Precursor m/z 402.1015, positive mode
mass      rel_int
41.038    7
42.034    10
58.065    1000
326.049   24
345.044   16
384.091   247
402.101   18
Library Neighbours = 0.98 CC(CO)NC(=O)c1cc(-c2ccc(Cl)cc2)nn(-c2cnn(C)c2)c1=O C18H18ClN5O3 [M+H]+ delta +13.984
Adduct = [M+H]+
Neutral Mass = 401.0942
Formula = C20H17ClFN3O3
Groups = amide; alcohol; benzene ring; aryl fluoride; aryl chloride
Smiles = CC(CO)NC(=O)c1cc(-c2ccc(Cl)cc2)nn(-c2cccc(F)c2)c1=O
Instrument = Orbitrap ID-X
Collision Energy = NCE 20
